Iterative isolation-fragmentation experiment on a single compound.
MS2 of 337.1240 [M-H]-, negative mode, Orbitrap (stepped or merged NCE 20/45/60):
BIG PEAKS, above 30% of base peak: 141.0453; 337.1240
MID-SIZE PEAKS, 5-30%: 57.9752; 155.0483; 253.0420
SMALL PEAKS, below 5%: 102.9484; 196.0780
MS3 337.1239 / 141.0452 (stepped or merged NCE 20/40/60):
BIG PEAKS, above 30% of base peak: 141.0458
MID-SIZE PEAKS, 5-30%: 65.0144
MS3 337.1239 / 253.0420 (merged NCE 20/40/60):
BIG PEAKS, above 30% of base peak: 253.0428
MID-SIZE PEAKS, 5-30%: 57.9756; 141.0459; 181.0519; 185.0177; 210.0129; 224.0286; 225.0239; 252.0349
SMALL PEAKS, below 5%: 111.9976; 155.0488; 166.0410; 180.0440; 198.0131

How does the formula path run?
C17H17N6S-, minus C5H10N gives C12H7N5S-
{"formula": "C17H18N6S", "smiles": "c12ccccc1cc(-c1nn3c(CN4CCCCC4)nnc3s1)[nH]2", "name": "2-[3-(piperidin-1-ylmethyl)[1,2,4]triazolo[3,4-b][1,3,4]thiadiazol-6-yl]-1H-indole"}
